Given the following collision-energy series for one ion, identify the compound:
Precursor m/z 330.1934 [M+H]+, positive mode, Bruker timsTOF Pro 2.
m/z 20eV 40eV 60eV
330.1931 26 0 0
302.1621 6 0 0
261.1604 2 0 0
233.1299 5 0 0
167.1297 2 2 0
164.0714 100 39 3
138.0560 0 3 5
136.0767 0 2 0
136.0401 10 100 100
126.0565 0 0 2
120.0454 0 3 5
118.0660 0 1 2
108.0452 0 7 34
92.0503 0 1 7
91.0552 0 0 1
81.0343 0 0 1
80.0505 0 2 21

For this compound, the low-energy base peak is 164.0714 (C9H10NO2+) and the high-energy base peak is 136.0401 (C7H6NO2+).
- Major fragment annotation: 164.0714 C9H10NO2+; 136.0401 C7H6NO2+; 108.0452 C6H6NO+; 80.0505 C5H6N+
- what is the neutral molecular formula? C17H23N5O2
- Assigned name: 2-ethoxy-6-methyl-3-{3-[(1H-1,2,4-triazol-1-yl)methyl]piperidine-1-carbonyl}pyridine
- Inferred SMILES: CCOc1nc(C)ccc1C(=O)N1CCCC(Cn2cncn2)C1
